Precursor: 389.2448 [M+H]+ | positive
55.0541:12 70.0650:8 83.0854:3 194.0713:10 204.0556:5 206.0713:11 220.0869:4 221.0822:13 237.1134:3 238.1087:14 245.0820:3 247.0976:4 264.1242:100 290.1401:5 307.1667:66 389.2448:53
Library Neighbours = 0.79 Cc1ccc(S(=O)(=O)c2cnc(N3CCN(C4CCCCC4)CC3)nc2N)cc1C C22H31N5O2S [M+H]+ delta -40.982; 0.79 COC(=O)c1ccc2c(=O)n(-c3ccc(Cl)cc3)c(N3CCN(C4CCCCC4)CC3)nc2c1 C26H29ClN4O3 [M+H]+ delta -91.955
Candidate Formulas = C23H28N6 (-0.1 ppm), C13H34FN6O4P (+3.1 ppm), C11H32N8O7 (-4.8 ppm); 23 CHNOPSFCl formulas within 5 ppm
Formula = C23H28N6
Precursor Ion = C23H29N6+
Fragments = 307.1667 C17H19N6+, 290.1401 C17H16N5+, 264.1242 C15H14N5+, 221.0822 C13H9N4+, 206.0713 C13H8N3+, 194.0713 C12H8N3+, 70.0650 C4H8N+, 55.0541 C4H7+
Groups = secondary amine; pyridine; piperazine
Smiles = c1cc(-c2cc3cnccc3c(N3CCNCC3)n2)cc(NC2CCCCC2)n1
Instrument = Orbitrap ID-X, MSn scans merged into one pseudo-MS2
Collision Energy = merged NCE 20/40/45/60
